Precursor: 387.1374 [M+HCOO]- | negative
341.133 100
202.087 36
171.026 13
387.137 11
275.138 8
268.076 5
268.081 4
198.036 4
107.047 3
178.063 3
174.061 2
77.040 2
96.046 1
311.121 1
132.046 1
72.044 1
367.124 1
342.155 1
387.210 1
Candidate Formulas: C16H20F2N2O4 (+0.2 ppm), C19H19F5 (-4.4 ppm), C9H23FN8OS2 (-8.3 ppm); 65 CHNOPSFCl formulas within 10 ppm
Formula: C16H20F2N2O4
Fragments: 341.133 C16H19F2N2O4-; 268.081 C13H12F2NO3-; 202.087 C12H12NO2-; 171.026 C8H5F2O2-
Smiles: CNC(=O)CC1(O)CCCN(Cc2cccc3c2OC(F)(F)O3)C1
Instrument: Bruker timsTOF Pro 2
Collision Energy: 20/40 eV combined
Ccs: 185.7
